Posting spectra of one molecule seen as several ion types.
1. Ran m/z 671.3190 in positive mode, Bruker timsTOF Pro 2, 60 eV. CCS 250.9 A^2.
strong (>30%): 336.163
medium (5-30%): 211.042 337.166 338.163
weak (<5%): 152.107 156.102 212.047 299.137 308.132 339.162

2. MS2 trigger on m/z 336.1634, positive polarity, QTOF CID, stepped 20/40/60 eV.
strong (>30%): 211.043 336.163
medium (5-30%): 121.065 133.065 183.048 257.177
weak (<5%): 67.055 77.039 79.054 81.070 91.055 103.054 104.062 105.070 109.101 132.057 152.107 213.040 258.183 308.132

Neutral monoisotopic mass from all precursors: 335.1559 from 671.3190 as [2M+H]+, 335.1561 from 336.1634 as [M+H]+.
Formula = C18H25NO3S
Fragments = from the [2M+H]+ precursor, 336.163 C18H26NO3S+, 211.042 C10H11O3S+
Smiles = Cc1cc(S(C)(=O)=O)cc(C(=O)N2CCC3(CCC3)CC2)c1C
